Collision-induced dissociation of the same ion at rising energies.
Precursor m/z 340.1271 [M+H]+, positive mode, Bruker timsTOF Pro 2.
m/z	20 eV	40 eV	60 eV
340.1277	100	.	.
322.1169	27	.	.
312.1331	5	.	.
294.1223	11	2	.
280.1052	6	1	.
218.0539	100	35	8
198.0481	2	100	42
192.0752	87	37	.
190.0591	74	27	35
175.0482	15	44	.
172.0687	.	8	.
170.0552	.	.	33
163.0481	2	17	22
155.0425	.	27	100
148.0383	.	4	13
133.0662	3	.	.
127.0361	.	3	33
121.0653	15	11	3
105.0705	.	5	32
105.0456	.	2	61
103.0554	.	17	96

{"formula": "C16H16F3N3O2", "smiles": "O=C(C(O)Cc1ccccc1)N1CCc2[nH]nc(C(F)(F)F)c2C1", "name": "(2S)-2-hydroxy-3-phenyl-1-[3-(trifluoromethyl)-1H,4H,5H,6H,7H-pyrazolo[4,3-c]pyridin-5-yl]propan-1-one"}
